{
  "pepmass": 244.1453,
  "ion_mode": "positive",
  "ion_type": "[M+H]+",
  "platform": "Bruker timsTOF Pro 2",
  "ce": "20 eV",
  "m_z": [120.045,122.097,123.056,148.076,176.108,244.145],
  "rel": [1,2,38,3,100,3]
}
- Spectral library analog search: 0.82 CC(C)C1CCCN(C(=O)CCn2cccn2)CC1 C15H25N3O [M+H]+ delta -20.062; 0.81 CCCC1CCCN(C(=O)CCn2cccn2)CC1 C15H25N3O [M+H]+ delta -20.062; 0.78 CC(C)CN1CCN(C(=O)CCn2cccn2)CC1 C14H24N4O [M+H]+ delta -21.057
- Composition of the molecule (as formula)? C14H17N3O
- Report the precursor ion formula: C14H18N3O+
- Identified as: N-ethyl-N-phenyl-3-(1H-pyrazol-1-yl)propanamide
- Give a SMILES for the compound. c1cnn(CCC(=O)N(CC)c2ccccc2)c1
